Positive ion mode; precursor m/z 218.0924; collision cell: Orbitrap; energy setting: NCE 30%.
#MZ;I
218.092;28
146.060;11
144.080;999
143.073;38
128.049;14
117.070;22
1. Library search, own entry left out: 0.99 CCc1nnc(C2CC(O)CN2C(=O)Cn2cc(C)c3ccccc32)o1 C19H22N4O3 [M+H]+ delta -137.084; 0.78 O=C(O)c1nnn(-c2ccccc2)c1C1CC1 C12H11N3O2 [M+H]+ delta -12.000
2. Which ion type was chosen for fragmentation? [M+H]+
3. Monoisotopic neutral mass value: 217.0851
4. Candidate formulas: C11H11N3O2 (0.0 ppm), C6H12ClN7 (+3.9 ppm), C6H14F3N3S (-4.3 ppm); 4 CHNOPSFCl formulas within 5 ppm
5. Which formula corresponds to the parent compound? C11H11N3O2
6. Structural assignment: Cc1c(CC(=O)O)nnn1-c1ccccc1
